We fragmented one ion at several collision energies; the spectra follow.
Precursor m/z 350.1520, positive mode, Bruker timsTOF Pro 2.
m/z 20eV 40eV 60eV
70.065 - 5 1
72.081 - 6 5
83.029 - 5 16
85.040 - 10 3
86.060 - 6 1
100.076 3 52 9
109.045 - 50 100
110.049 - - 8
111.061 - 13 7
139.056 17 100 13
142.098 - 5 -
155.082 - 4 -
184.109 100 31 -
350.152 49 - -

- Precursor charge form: [M+H]+
- Main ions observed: 139.056 C8H8FO+; 111.061 C7H8F+; 109.045 C7H6F+; 100.076 C5H10NO+; 85.040 C3H5N2O+; 83.029 C5H4F+
- MolecularFormula: C17H20FN3O4
- Canonical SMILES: COc1ccc(F)cc1CC(=O)N1CC(C)OC(c2nnc(C)o2)C1
